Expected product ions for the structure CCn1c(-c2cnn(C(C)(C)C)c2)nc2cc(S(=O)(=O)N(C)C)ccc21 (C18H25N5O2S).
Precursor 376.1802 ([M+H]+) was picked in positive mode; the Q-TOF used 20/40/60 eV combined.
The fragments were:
mz | intensity | Annotation
--- | --- | ---
376.182 | 999 | C18H26N5O2S+
320.119 | 874 | C14H18N5O2S+
292.088 | 24 | 
212.106 | 976 | 
211.099 | 41 | C12H11N4+
197.083 | 22 | 
184.076 | 166 | 
183.070 | 28 | 
157.065 | 28 | 
156.061 | 22 | 
